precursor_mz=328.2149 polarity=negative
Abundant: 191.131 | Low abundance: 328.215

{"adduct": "[M-H]-", "neutral_mass": "329.2216", "candidate_formulas": "C10H29ClFN9 (+1.0 ppm), C18H27N5O (+1.9 ppm), C16H32N3O2P (-3.2 ppm), C18H35NS2 (+3.3 ppm), C13H27F4N5 (+5.8 ppm); 10 CHNOPSFCl formulas within 10 ppm", "formula": "C18H27N5O", "groups": "urea, piperidine", "name": "N-[(cyclohex-3-en-1-yl)methyl]-3-(5-cyclopropyl-1H-1,2,4-triazol-3-yl)piperidine-1-carboxamide", "smiles": "O=C(NCC1CC=CCC1)N1CCCC(c2n[nH]c(C3CC3)n2)C1", "instrument": "Bruker timsTOF Pro 2", "collision_energy": "20 eV", "ccs": "183.1"}
